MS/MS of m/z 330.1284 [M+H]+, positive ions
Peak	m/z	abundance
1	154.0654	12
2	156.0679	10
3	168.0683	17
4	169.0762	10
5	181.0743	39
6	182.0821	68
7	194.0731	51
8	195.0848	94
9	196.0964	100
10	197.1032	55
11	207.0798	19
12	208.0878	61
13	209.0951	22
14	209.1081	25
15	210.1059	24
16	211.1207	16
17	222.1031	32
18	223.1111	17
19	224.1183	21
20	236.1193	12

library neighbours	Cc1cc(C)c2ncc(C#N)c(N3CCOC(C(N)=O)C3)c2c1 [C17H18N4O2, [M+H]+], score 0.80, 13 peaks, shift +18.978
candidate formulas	C14H17F6NO (-0.9 ppm), C22H16FNO (-1.4 ppm), C17H19N3O2S (+4.0 ppm); 52 CHNOPSFCl formulas within 10 ppm
formula	C17H19N3O2S
smiles	Cc1cc(C)c2ncc(C#N)c(N3CCS(=O)(=O)C(C)C3)c2c1
instrument	Bruker timsTOF Pro 2
collision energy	60 eV
